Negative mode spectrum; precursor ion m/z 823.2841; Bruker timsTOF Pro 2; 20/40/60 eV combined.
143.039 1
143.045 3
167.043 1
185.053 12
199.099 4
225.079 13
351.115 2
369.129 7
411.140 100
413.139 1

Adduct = [2M-H]-
Formula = C20H18F2N6O2
Fragments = 199.099 C11H11N4-, 185.053 C8H7F2N2O-
Smiles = Fc1cc(NC(C)=O)c(NC(=O)CCc2c(C)nc3c(C#N)cnn3c2C)cc1F
